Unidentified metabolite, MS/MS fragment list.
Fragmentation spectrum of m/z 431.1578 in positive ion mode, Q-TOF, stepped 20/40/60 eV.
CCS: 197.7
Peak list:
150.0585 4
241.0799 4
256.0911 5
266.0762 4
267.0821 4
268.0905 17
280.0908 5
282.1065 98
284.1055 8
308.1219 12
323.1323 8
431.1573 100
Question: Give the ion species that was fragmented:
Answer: [M+H]+
Question: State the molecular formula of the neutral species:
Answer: C21H26N4O2S2
Question: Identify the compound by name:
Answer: 1-[5-(3,4-dimethylphenyl)thieno[2,3-d]pyrimidin-4-yl]-4-(2-methanesulfonylethyl)piperazine
Question: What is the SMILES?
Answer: C(CS(C)(=O)=O)N1CCN(c2ncnc3scc(-c4ccc(C)c(C)c4)c23)CC1
